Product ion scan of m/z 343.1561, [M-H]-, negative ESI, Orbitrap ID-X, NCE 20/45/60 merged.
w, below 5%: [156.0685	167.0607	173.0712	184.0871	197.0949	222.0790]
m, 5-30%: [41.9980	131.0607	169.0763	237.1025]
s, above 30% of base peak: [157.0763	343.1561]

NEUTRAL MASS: 344.1637
PRECURSOR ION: C21H19N4O-
FRAGMENTS: 169.0763 C11H9N2-; 157.0763 C10H9N2-; 131.0607 C8H7N2-
DIAGNOSTIC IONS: 41.9980 = cyanate
FORMULA: C21H20N4O
RDBE: 14
GROUPS: amide; benzene ring; indole; pyrrolidine; imidazole
SMILES: c1(C2CCCN2C(=O)c2cn(C)c3ccccc23)nc2ccccc2[nH]1
